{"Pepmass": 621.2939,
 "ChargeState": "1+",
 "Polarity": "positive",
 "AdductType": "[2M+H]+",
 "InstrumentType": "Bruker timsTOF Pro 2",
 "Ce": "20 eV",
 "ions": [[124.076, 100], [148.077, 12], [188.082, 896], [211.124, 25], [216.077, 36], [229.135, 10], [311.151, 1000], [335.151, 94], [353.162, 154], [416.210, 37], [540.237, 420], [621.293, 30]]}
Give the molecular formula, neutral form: C17H18N4O2
Which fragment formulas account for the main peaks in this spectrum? 311.151 C17H19N4O2+; 216.077 C11H10N3O2+; 188.082 C10H10N3O+; 124.076 C7H10NO+
Ring/double-bond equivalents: 11
Putative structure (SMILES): Cn1cccc1C1COCCN1C(=O)c1n[nH]c2ccccc12
